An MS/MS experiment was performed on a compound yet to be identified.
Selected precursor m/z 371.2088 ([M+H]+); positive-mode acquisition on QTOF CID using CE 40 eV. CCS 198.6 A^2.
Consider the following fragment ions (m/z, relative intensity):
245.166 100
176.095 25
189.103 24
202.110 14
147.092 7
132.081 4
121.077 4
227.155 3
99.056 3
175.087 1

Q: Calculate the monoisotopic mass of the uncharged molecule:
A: 370.2005
Q: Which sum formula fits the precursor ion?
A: C20H27N4O3+
Q: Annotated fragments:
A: 245.166 C15H21N2O+, 189.103 C11H13N2O+, 176.095 C10H12N2O+
Q: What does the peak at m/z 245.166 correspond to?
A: C15H21N2O+
Q: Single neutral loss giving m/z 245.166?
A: C5H6N2O2
Q: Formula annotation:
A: C20H26N4O3
Q: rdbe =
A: 10
Q: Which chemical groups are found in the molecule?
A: amide, lactam, aniline nitrogen, benzene ring
Q: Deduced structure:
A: CCCCC(Nc1ccc2c(c1)CCCC(=O)N2)C(=O)Nc1cc(C)on1
